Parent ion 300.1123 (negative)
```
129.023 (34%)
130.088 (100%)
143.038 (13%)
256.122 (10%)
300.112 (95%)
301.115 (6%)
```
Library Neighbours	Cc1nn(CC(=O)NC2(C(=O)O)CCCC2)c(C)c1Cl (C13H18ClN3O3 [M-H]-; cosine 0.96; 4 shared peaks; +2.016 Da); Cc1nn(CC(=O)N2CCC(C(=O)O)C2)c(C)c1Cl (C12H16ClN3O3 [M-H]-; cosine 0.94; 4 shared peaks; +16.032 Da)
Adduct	[M-H]-
Formula	C13H20ClN3O3
Precursor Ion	C13H19ClN3O3-
Fragments	256.122 C12H19ClN3O-; 143.038 C6H8ClN2-; 130.088 C6H12NO2-; 129.023 C5H6ClN2-
Neutral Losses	CO2 (carbon dioxide) to 256.122
Smiles	Cc1nn(CC(=O)NC(CC(C)C)C(=O)O)c(C)c1Cl
Instrument	Bruker timsTOF Pro 2
Collision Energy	20/40/60 eV combined
Ccs	175.1
